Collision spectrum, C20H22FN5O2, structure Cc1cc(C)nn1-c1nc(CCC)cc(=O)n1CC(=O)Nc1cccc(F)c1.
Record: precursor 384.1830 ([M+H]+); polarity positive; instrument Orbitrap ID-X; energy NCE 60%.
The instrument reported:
97.0443 5 C6H6F+
97.0756 100 C5H9N2+
109.0756 85 C6H9N2+
122.0397 7 C7H5FN+
124.0553 33 C7H7FN+
137.0706 61 C7H9N2O+
148.0866 5 C8H10N3+
205.0408 5
215.0616 9
223.0516 3
233.1398 77 C12H17N4O+
245.1395 7 C13H17N4O+
